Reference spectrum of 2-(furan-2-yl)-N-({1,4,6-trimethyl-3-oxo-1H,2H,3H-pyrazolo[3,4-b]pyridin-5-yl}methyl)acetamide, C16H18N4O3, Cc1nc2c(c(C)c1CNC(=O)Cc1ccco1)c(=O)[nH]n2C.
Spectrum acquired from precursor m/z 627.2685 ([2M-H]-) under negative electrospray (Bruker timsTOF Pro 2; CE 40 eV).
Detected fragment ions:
s, > 30 %: 188.0823 [C10H10N3O-]; 313.1304 [C16H17N4O3-] | m, 5–30 %: 124.0408 [C6H6NO2-] | w, ≤ 5 %: 189.0933
Ion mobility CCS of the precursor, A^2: 239.7
